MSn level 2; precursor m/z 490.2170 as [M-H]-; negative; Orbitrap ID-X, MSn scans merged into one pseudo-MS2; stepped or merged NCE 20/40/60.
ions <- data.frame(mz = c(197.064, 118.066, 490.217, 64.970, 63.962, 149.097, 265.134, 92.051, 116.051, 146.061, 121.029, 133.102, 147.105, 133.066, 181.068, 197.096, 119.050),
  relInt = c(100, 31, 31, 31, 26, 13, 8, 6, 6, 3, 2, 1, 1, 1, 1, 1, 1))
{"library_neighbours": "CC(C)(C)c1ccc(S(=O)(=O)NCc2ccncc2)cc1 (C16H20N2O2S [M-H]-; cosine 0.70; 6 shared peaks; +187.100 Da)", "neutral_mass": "491.2243", "candidate_formulas": "C28H33N3O3S (0.0 ppm), C29H26FN7 (+1.8 ppm), C16H37N5O10S (-3.7 ppm), C25H32ClF2N5O (-4.2 ppm), C18H31F6N7S (-4.7 ppm); 106 CHNOPSFCl formulas within 5 ppm", "formula": "C28H33N3O3S", "smiles": "CC(C)(C)c1ccc(S(=O)(=O)NCc2ccc(C(=O)N3CCN(c4ccccc4)CC3)cc2)cc1"}
